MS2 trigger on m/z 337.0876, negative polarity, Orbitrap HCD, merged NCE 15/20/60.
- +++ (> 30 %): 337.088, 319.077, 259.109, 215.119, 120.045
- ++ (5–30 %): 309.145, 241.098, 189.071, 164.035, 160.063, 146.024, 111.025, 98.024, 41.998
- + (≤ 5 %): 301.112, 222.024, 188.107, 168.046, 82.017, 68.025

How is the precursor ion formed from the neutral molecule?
[M+Cl]-
Which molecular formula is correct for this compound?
C15H15FN4O2
Which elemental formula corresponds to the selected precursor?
C15H15ClFN4O2-
Formula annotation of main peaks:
301.112 C15H14FN4O2-; 168.046 C8H7FNO2-; 146.024 C8H4NO2-; 98.024 C4H4NO2-; 41.998 CNO-
Which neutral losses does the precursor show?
ClH (hydrogen chloride) to 301.112
Q: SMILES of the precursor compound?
O=C(COc1ccc(F)cc1)NC1CN(c2cnccn2)C1
